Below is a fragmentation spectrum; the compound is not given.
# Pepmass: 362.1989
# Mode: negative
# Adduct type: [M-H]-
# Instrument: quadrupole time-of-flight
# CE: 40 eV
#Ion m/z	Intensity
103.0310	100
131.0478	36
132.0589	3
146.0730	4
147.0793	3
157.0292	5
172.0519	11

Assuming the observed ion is [M-H]-, M is 362.1989 + 1.0073 = 363.2062 Da.
32 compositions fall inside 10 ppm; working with C21H25N5O (+0.7 ppm; RDBE 12).
Observed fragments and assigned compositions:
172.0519 C9H6N3O-, loss of C12H18N2
157.0292 C8H3N3O-, loss of C13H21N2
146.0730 C8H8N3-, loss of C13H16N2O
132.0589 C7H6N3-, loss of C14H18N2O
103.0310 C6H3N2-, loss of C15H21N3O
Fragment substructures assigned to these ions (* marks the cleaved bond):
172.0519 *C(=O)CN(C)c1ccc(C#N)cn1
157.0292 *C(=O)CN(*)c1ccc(C#N)cn1
146.0730 *CN(C)c1ccc(C#N)cn1
132.0589 *N(C)c1ccc(C#N)cn1
So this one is N-(1-benzylpiperidin-4-yl)-2-[(5-cyanopyridin-2-yl)(methyl)amino]acetamide, C21H25N5O, with SMILES CN(CC(=O)NC1CCN(Cc2ccccc2)CC1)c1ccc(C#N)cn1.
